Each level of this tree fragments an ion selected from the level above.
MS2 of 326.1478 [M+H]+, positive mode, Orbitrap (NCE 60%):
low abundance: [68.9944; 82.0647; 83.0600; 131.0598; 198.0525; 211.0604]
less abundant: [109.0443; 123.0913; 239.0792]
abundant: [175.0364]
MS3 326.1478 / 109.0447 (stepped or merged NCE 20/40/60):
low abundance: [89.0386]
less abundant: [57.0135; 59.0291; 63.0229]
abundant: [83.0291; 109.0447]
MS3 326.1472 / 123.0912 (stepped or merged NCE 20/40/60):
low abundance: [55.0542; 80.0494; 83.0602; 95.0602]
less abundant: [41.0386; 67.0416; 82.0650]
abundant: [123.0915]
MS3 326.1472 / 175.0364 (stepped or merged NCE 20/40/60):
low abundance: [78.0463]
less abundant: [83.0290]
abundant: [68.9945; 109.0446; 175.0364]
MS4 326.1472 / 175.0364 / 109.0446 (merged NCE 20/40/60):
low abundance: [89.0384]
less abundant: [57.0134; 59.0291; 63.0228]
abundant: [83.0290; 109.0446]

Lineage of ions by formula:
C16H19F3N3O+, minus C9H8F3NO gives C7H11N2+
C16H19F3N3O+, minus C8H13N3 gives C8H6F3O+
Formula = C16H18F3N3O
Smiles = Cc1nccn1CC1CN(Cc2ccc(OC(F)(F)F)cc2)C1
